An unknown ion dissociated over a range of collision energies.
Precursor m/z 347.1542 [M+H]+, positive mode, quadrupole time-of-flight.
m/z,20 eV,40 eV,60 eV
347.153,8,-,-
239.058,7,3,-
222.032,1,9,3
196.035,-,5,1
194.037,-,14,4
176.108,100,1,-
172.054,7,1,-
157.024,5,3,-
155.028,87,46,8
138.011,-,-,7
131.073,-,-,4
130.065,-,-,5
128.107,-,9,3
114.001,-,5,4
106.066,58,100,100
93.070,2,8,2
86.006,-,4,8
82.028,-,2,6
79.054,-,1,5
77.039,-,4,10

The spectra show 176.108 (C11H14NO+) as the strongest signal at low energy, with 106.066 (C7H8N+) taking its place at high energy.
Q: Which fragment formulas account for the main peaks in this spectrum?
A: 176.108 C11H14NO+; 155.028 C6H7N2OS+; 106.066 C7H8N+
Q: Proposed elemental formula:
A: C17H22N4O2S
Q: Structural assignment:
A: CCCC(=O)Nc1ccc(CNC(=O)c2c(C)nsc2NC)cc1
Q: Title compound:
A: N-[(4-butanamidophenyl)methyl]-3-methyl-5-(methylamino)-1,2-thiazole-4-carboxamide
